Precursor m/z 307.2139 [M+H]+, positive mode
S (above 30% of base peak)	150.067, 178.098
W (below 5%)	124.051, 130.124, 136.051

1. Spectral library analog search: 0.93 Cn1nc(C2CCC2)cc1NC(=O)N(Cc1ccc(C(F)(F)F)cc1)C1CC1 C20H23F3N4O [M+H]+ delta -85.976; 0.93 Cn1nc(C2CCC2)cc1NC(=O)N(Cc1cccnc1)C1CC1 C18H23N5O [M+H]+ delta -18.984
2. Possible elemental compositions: C15H31ClN2O2 (-2.6 ppm), C16H26N4O2 (+3.4 ppm), C11H27ClN8 (+6.2 ppm); 12 CHNOPSFCl formulas within 10 ppm
3. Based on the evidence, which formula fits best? C16H26N4O2
4. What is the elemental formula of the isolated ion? C16H27N4O2+
5. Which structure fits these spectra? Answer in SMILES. CCC1(C)CN(C(=O)Nc2cc(C3CCC3)nn2C)CCO1
6. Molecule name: N-(3-cyclobutyl-1-methyl-1H-pyrazol-5-yl)-2-ethyl-2-methylmorpholine-4-carboxamide
7. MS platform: Bruker timsTOF Pro 2
8. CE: 40 eV
9. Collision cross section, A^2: 182.0
